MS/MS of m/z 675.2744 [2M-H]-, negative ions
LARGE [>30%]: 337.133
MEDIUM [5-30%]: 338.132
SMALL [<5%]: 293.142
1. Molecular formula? C17H23ClN2O3
2. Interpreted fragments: 337.133 C17H22ClN2O3-; 293.142 C16H22ClN2O-
3. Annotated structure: CCN(CC(=O)O)C1CCN(C(=O)c2ccc(Cl)c(C)c2)CC1
4. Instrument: Bruker timsTOF Pro 2
5. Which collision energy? stepped 20/40/60 eV
6. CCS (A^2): 256.0
